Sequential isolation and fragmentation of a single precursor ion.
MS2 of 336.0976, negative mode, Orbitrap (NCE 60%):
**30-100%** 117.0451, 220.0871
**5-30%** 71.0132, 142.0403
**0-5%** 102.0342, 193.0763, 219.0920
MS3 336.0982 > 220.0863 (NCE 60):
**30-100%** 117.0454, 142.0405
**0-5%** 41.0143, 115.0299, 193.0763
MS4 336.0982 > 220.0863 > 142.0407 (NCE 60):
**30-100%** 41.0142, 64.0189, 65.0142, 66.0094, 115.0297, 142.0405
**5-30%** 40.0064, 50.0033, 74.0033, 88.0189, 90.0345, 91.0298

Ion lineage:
C18H14N3O4- -(C4H4O4)-> C14H10N3- -(C6H6)-> C8H4N3-
Identify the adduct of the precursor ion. [M-H]-
Composition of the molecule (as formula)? C18H15N3O4
What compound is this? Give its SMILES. OC(=O)CC(Nc1nc(-c2ccccc2)nc2ccccc12)C(=O)O
